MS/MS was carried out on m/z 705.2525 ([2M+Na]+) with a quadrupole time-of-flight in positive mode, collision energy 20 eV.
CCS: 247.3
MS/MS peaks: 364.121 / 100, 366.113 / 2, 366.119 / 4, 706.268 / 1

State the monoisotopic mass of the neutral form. 341.1310
Neutral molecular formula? C17H19N5OS
Assign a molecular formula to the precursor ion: C34H38N10NaO2S2+
What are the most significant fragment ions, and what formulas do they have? 364.121 C17H19N5NaOS+
